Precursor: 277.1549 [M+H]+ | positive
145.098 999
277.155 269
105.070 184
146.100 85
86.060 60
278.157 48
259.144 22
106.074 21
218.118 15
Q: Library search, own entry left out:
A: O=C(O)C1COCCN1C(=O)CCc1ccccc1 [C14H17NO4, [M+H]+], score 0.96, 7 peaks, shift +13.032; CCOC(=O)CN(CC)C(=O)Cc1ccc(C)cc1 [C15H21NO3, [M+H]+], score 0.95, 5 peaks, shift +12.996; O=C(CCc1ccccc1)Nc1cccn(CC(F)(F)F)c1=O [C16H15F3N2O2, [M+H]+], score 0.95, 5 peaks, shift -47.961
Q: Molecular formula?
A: C15H20N2O3
Q: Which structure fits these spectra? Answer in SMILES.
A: CNC(=O)C1CN(C(=O)Cc2cccc(C)c2)CCO1
Q: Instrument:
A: Bruker timsTOF Pro 2
Q: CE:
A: 20 eV
Q: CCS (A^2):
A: 159.8
